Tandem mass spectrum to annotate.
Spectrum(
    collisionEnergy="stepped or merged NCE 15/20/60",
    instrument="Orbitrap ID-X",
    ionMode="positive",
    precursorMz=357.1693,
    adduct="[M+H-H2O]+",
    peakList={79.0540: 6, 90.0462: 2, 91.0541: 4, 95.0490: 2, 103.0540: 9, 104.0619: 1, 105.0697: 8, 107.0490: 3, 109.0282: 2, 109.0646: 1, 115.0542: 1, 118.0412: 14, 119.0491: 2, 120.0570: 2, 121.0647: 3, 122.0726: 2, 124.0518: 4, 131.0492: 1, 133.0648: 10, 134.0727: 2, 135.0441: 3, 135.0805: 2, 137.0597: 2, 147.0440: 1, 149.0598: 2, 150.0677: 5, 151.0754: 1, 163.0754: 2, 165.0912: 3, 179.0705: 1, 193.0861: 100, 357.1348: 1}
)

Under [M+H-H2O]+, neutral M equals 357.1693 + 17.0033 = 374.1726 Da.
41 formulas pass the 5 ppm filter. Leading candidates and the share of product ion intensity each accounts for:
C19H28F2O3S -0.4 ppm, 100%
C21H26O6 -0.9 ppm, 100%
C16H27ClN4O4 +1.4 ppm, 100%
C15H27N4O5P +1.8 ppm, 100%
C18H27FO7 -4.0 ppm, 100%
Parsimony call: C21H26O6 (-0.9 ppm, RDBE 9) beats C18H27FO7, which covers the fragments equally but needs more heteroatom kinds.
Working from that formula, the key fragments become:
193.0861 C11H13O3+, loss of C10H12O2
150.0677 C9H10O2+, loss of C12H15O3
133.0648 C9H9O+, loss of C12H16O4
124.0518 C7H8O2+, loss of C14H17O3
118.0412 C8H6O+, loss of C13H19O4
105.0697 C8H9+, loss of C13H16O5
103.0540 C8H7+, loss of C13H18O5
91.0541 C7H7+, loss of C14H18O5; benzyl/tropylium
79.0540 C6H7+, loss of C15H18O5
Which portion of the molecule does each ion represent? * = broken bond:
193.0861 *Oc1c(OC)cc(CC=C)cc1OC
124.0518 *c1ccc(O)c(OC)c1
Biosynthetic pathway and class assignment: Shikimates and Phenylpropanoids / Lignans
This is Myrislignan (C21H26O6): C=CCc1cc(OC)c(OC(C)C(O)c2ccc(O)c(OC)c2)c(OC)c1
Isomers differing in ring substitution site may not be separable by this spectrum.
